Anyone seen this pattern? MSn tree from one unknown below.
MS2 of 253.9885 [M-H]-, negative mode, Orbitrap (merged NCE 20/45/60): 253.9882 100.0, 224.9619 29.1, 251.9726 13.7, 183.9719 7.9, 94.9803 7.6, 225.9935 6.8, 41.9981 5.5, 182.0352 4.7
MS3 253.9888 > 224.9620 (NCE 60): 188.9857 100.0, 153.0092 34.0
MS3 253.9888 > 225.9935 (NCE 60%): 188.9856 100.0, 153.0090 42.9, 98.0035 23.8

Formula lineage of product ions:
C10H6Cl2N3O- -(CH3N)-> C9H3Cl2N2O-
C10H6Cl2N3O- -(CO)-> C9H6Cl2N3-
Formula: C10H7Cl2N3O
Class: Organoheterocyclic compounds > Diazanaphthalenes > Benzodiazines
Smiles: N12CC(=O)N=C1Nc1ccc(Cl)c(Cl)c1C2
Name: anagrelide
